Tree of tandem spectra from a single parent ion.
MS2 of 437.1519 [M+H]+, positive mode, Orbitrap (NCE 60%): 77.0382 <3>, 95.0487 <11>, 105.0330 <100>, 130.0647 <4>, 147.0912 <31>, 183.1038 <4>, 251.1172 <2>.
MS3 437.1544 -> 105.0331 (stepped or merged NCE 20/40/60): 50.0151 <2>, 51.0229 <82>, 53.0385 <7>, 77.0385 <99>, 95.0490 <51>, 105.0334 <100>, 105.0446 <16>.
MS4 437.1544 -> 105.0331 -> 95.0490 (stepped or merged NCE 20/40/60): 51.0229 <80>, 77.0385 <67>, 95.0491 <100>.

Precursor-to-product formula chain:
C24H25N2O4S+ -(C17H20N2O3S)-> C7H5O+
- What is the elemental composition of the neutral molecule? C24H24N2O4S
- Proposed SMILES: c1cccc(OCCS(=O)(=O)Nc2ccc3c(c2)CCCN3C(=O)c2ccccc2)c1
